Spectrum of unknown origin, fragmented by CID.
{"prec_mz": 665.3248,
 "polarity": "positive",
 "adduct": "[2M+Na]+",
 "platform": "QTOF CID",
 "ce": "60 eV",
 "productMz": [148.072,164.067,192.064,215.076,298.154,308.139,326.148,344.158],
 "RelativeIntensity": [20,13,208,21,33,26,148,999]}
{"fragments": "344.158 C16H23N3NaO4+; 326.148 C16H21N3NaO3+; 192.064 C8H11NNaO3+", "formula": "C16H23N3O4", "groups": "amide; lactam; alcohol; methoxy; pyridine", "smiles": "C(=O)(CN1CCCCC(O)C1=O)Nc1cc(CCOC)ccn1"}
